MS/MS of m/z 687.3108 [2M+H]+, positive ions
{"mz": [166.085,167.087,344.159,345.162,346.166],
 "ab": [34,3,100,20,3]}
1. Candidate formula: C16H20F3N3O2
2. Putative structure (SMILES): CNC(=O)c1cccc(NC(=O)CN2CCCC(C(F)(F)F)C2)c1
3. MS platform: Bruker timsTOF Pro 2
4. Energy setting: 40 eV
5. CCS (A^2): 249.5
